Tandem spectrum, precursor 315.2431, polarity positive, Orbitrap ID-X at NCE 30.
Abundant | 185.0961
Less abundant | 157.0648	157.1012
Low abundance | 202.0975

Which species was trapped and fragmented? [M+H]+
Formula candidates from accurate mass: C20H30N2O (0.0 ppm), C10H28F2N8O (+1.3 ppm), C13H27FN8 (+4.9 ppm); 5 CHNOPSFCl formulas within 5 ppm
From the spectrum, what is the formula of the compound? C20H30N2O
Chemical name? N-[3-(diethylamino)propyl]-N-[(2-ethoxy-1-naphthyl)methyl]amine
Identify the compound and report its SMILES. c1ccc2ccc(OCC)c(CNCCCN(CC)CC)c2c1
